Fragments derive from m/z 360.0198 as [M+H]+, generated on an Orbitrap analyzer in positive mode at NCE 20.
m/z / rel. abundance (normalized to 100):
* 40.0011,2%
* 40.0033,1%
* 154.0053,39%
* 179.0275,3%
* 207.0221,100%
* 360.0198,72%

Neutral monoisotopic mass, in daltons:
359.0131
PRECURSOR_FORMULA:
C16H11ClN3O3S+
What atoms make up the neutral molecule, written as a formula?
C16H10ClN3O3S
Note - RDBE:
13
Which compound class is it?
Organoheterocyclic compounds / Benzothiazoles
Functional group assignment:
methoxy, benzene ring, thiazole, aryl chloride
Tentative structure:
COc1ccc2c(c1)sc1nc(=O)n(-c3cccc(Cl)c3)c(=O)n12
Identify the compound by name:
PDE11-IN-1
